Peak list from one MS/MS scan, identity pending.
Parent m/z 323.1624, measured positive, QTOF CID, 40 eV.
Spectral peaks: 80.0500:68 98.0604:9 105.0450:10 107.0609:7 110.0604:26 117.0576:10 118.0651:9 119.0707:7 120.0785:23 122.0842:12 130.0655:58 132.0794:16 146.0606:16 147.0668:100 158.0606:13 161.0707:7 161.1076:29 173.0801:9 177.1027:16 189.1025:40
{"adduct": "[M+H]+", "neutral_mass": "322.1542", "precursor_ion": "C17H19N6O+", "fragments": "147.0668 C7H7N4+; 130.0655 C9H8N+; 80.0500 C5H6N+", "formula": "C17H18N6O", "rdbe": "12", "groups": "lactam; aniline nitrogen; nitrile; pyridine; pyrimidine", "smiles": "Cc1cc(C#N)nc(NCC2CC(=O)N(C)C2c2ccncc2)n1", "name": "6-methyl-2-({[(2R,3S)-1-methyl-5-oxo-2-(pyridin-4-yl)pyrrolidin-3-yl]methyl}amino)pyrimidine-4-carbonitrile"}
